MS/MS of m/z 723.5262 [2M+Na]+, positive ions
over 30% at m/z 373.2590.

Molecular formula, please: C19H34N4O2
MS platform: Bruker timsTOF Pro 2
Energy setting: 40 eV
Collision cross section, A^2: 271.5
